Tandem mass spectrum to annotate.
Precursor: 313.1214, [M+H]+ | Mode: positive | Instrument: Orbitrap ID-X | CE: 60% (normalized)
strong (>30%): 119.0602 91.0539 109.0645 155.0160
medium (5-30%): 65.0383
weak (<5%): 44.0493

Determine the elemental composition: C14H20N2O4S. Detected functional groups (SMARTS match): amide; sulfonamide; benzene ring; morpholine. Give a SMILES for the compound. Cc1ccc(S(=O)(=O)N(C)CC(=O)N2CCOCC2)cc1.
